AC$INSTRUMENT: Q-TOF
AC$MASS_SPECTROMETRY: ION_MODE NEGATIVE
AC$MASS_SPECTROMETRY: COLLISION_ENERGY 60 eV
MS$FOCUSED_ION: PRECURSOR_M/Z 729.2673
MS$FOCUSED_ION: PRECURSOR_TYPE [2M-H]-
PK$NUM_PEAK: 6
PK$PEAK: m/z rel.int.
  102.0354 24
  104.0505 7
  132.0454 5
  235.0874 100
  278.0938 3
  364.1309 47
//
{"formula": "C20H19N3O4", "fragments": "364.1309 C20H18N3O4-, 278.0938 C16H12N3O2-, 235.0874 C15H11N2O-", "smiles": "CC(CNC(=O)c1nn(Cc2ccccc2)c(=O)c2ccccc12)C(=O)O"}
